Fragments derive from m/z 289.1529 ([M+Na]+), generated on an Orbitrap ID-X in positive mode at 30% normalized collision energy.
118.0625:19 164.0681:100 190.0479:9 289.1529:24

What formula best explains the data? C14H22N2O3. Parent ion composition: C14H22N2NaO3+. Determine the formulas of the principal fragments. 190.0479 C8H9NNaO3+; 164.0681 C7H11NNaO2+; 118.0625 C6H9NNa+. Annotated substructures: carboxylic acid, urea, piperidine, pyrrolidine. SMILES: O=C(O)C1C2CCC(C2)N1C(=O)NC1CCCCC1.
